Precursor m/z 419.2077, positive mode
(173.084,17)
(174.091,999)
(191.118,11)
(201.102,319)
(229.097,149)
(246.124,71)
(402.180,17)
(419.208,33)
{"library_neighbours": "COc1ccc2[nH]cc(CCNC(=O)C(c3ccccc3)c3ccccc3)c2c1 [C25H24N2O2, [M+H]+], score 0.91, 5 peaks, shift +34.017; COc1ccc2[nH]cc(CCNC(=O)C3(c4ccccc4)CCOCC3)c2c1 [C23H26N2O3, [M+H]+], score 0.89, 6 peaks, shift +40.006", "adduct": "[M+H]+", "neutral_mass": "418.2005", "formula": "C24H26N4O3", "smiles": "COc1ccc(-c2n[nH]c(C)c2CC(=O)NCCc2c[nH]c3ccc(OC)cc23)cc1", "instrument": "Orbitrap ID-X", "collision_energy": "NCE 30%"}
